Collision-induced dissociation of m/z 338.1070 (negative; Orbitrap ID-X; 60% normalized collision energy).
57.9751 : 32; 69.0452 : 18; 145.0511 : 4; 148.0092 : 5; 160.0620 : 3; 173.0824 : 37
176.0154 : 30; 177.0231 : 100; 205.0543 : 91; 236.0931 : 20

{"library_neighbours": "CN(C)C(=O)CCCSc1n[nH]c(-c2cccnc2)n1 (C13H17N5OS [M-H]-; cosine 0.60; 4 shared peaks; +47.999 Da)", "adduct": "[M-H]-", "formula": "C17H17N5OS", "fragments": "205.0543 C9H9N4S-; 177.0231 C7H5N4S-; 173.0824 C9H9N4-; 145.0511 C7H5N4-; 57.9751 CNS-", "smiles": "CCn1c(SCC(=O)Nc2ccccc2)nnc1-c1cccnc1"}
